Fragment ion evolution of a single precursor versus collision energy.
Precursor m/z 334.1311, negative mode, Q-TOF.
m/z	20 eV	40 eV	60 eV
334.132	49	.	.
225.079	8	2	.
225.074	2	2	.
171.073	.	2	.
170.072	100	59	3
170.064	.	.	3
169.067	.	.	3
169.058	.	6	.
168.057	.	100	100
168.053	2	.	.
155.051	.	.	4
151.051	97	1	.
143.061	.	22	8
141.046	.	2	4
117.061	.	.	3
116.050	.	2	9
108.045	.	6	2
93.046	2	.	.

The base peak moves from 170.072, C10H8N3-, at the lowest energy to 168.057, C10H6N3-, at the highest.
ADDUCT: [M-H]-
FORMULA: C18H17N5O2
SMILES: O=C(c1cnc(C2CC2)o1)N1CCc2nc[nH]c2C1c1cccnc1
